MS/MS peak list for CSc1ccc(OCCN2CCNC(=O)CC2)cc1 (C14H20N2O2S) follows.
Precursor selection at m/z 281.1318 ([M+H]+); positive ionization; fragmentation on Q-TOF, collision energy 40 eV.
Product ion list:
**S (above 30% of base peak)** 99.092; 139.022; 140.030; 152.029; 153.037; 167.053; 196.080; 210.095
**M (5-30%)** 70.065; 72.068; 91.054; 98.060; 119.049; 120.058; 123.027; 137.042; 149.084; 198.078; 222.096; 239.122
CCS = 170.3
